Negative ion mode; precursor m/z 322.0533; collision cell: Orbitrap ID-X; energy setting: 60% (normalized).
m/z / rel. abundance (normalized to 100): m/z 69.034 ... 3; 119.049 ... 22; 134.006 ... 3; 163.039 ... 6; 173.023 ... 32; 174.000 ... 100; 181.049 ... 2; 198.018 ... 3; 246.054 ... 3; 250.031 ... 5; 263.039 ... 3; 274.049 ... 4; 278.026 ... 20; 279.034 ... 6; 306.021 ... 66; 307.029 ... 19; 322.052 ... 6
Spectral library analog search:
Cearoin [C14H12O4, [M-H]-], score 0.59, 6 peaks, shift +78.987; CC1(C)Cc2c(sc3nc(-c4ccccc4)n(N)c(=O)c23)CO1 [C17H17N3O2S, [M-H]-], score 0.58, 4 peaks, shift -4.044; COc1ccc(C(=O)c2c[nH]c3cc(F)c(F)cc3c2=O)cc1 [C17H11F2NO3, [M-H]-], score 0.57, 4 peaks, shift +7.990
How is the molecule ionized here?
[M-H]-
Provide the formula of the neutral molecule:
C18H13NO3S
In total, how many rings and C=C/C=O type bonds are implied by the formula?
13
What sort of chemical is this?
Benzopyrans / 1-benzopyrans
functional_groups:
phenol; benzene ring; thiazole
Enter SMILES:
CCc1cc2c(=O)c(-c3nc4ccccc4s3)coc2cc1O
